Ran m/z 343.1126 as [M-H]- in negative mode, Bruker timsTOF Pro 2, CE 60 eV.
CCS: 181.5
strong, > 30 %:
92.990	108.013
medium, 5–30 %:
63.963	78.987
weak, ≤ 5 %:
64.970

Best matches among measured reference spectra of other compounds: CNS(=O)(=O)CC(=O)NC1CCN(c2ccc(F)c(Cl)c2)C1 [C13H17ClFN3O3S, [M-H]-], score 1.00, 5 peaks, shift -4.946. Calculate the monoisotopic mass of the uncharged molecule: 344.1195. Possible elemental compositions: C18H20N2O3S (+1.2 ppm), C15H27ClF2S2 (-3.5 ppm), C11H23ClFN4O3P (+5.4 ppm), C11H17FN8O2S (+5.7 ppm); 81 CHNOPSFCl formulas within 10 ppm. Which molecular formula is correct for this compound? C18H20N2O3S. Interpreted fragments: 108.013 C2H6NO2S-; 92.990 CH3NO2S-; 78.987 CH3O2S-; 63.963 O2S-. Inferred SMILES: CNS(=O)(=O)CC(=O)N1Cc2ccccc2C(c2ccccc2)C1.
